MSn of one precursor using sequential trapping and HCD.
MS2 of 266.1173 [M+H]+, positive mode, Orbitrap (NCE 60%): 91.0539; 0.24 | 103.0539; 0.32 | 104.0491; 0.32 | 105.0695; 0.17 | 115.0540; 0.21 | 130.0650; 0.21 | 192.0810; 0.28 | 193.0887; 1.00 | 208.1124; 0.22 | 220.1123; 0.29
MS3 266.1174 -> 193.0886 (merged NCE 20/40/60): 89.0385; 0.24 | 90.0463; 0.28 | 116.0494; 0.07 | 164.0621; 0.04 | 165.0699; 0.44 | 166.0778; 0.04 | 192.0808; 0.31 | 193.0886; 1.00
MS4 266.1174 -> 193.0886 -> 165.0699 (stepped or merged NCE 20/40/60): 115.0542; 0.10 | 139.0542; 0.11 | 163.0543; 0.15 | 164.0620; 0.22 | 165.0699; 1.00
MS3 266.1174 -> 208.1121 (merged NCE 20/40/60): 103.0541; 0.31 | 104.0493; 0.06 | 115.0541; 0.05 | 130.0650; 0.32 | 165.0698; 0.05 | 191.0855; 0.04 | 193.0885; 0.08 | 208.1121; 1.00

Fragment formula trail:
C17H16NO2+ -(C3H5O2)-> C14H11N+ -(CH2N)-> C13H9+
C17H16NO2+ -(C2H2O2)-> C15H14N+
Q: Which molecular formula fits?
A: C17H15NO2
Q: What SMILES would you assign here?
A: O=C1CC(N=C(c2ccccc2)c2ccccc2)CO1
